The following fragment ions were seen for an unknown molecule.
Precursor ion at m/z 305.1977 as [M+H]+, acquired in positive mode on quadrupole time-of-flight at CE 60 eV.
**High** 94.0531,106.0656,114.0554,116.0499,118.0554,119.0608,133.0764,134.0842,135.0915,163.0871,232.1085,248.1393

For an [M+H]+ ion, the uncharged species has mass 305.1977 - 1.0073 = 304.1904 Da.
Even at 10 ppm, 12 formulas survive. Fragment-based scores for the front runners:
C9H24N10S -0.6 ppm, 63%
C16H24N4O2 +1.6 ppm, 90%
C9H21FN10O +6.7 ppm, 53%
C14H23F3N4 +9.7 ppm, 43%
C16H24N4O2 explains m/z 114.0554 as C5H8NO2+, a fragment for which C9H24N10S has no subformula.
Scoring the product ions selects C16H24N4O2 (mass error +1.6 ppm, RDBE 7).
Which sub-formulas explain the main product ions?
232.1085 C12H14N3O2+, loss of C4H11N
135.0915 C8H11N2+, loss of C8H14N2O2
134.0842 C8H10N2+, loss of C8H15N2O2
133.0764 C8H9N2+, loss of C8H16N2O2
119.0608 C7H7N2+, loss of C9H18N2O2
Annotation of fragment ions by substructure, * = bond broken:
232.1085 *CN(C*)c1cc(C(=O)N2CCOCC2)ccn1
So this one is 4-{2-[(3R,5S)-3,5-dimethylpiperazin-1-yl]pyridine-4-carbonyl}morpholine, C16H24N4O2, with SMILES CC1CN(c2cc(C(=O)N3CCOCC3)ccn2)CC(C)N1.
